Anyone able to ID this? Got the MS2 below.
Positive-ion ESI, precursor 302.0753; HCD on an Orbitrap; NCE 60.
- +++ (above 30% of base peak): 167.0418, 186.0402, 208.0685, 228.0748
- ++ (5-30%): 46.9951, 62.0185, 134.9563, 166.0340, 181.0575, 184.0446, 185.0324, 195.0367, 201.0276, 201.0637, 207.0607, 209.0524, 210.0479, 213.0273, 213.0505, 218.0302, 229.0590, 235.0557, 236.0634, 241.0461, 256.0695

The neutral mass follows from [M+H]+ as 302.0753 - 1.0073 = 301.0680 Da.
Searched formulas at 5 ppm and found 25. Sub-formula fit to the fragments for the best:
C7H16FN5O3S2 +0.5 ppm, 71%
C12H10F3N3O3 +2.0 ppm, 94%
C10H7N9O3 +2.8 ppm, 54%
C10H15N5O2S2 +4.3 ppm, 57%
C12H10F3N3O3 accounts for the largest share of fragment intensity and is selected (+2.0 ppm, RDBE 8).
Going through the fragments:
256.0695 C11H9F3N3O+, loss of formic acid (or H2O + CO) (CH2O2)
236.0634 C11H8F2N3O+, loss of CH3FO2
228.0748 C10H9F3N3+, loss of C2H2O3
208.0685 C10H8F2N3+, loss of C2H3FO3
195.0367 C9H5F2N2O+, loss of C3H6FNO2
186.0402 C8H5F3N2+, loss of C4H6NO3
185.0324 C8H4F3N2+, loss of C4H7NO3
167.0418 C8H5F2N2+, loss of C4H6FNO3
166.0340 C8H4F2N2+, loss of C4H7FNO3
Cleavage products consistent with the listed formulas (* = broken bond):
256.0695 *C(C)NC(=O)c1ccn2cc(C(F)(F)F)nc2c1
186.0402 *c1ccn2cc(C(F)(F)F)nc2c1
185.0324 *c1ccn2cc(C(F)(F)F)nc2c1
Our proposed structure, CC(NC(=O)c1ccn2cc(C(F)(F)F)nc2c1)C(=O)O, matches the formula C12H10F3N3O3.
